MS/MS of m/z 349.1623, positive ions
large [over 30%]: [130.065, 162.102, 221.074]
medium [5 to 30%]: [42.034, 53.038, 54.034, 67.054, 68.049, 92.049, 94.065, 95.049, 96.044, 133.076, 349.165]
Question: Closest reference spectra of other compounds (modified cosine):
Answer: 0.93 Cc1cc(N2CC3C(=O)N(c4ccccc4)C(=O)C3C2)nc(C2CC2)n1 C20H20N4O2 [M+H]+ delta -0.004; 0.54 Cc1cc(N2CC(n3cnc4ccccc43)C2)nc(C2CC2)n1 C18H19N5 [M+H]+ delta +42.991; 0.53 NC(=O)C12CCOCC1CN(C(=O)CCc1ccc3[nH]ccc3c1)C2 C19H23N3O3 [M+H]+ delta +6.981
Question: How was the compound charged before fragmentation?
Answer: [M+Na]+
Question: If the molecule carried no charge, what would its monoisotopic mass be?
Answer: 326.1743
Question: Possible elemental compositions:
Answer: C12H27ClN4O4 (+3.1 ppm), C11H27N4O5P (+3.6 ppm), C18H22N4O2 (-3.7 ppm), C10H24ClFN8O (-4.5 ppm); 18 CHNOPSFCl formulas within 5 ppm
Question: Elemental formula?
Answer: C18H22N4O2
Question: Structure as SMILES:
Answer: O=C(CC1CCCC1)N1CCC(c2nc(-c3ccncc3)no2)C1
Question: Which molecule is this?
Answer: 2-CYCLOPENTYL-1-{3-[3-(PYRIDIN-4-YL)-1,2,4-OXADIAZOL-5-YL]PYRROLIDIN-1-YL}ETHAN-1-ONE
Question: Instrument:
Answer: Orbitrap ID-X
Question: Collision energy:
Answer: NCE 75%
